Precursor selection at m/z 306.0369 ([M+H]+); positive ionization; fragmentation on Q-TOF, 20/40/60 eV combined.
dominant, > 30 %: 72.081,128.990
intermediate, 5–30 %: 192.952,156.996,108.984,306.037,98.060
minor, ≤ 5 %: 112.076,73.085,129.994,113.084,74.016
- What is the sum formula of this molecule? C12H13ClFNO3S
- Structure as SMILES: CN(C(=O)CS(=O)(=O)c1ccc(F)c(Cl)c1)C1CC1
- Name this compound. 2-(3-chloro-4-fluorobenzenesulfonyl)-N-cyclopropyl-N-methylacetamide
